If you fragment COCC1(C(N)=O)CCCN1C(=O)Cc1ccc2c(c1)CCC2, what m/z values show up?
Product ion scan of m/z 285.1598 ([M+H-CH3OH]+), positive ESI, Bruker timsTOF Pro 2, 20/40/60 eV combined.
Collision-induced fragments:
weak [≤ 5 %] at m/z 82.063, 198.132, 212.147 [C15H18N+], 103.056 [C8H7+], 99.094 [C5H11N2+].
medium [5–30 %] at m/z 131.083 [C5H11N2O2+], 127.087 [C6H11N2O+], 116.063 [C9H8+], 91.056 [C7H7+], 110.061 [C6H8NO+], 115.056 [C9H7+], 225.142 [C15H17N2+].
strong [> 30 %] at m/z 285.160, 131.087 [C10H11+].
